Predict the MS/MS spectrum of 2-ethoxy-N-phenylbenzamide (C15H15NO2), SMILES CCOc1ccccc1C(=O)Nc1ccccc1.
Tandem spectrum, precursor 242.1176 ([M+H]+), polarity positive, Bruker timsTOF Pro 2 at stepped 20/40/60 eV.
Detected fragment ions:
[
65.0389 (0.103) "C5H5+"
77.0388 (0.190) "C6H5+"
91.0547 (0.075) "C7H7+"
93.0339 (0.236) "C6H5O+"
93.0703 (0.067) "C7H9+"
94.0658 (0.093) "C6H8N+"
103.0546 (0.138) "C8H7+"
121.0293 (0.817) "C7H5O2+"
121.0654 (0.567) "C8H9O+"
131.0497 (0.199) "C9H7O+"
149.0604 (1.000) "C9H9O2+"
214.0869 (0.042) "C13H12NO2+"
242.1183 (0.086) "C15H16NO2+"
]
Ion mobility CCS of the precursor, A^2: 153.0
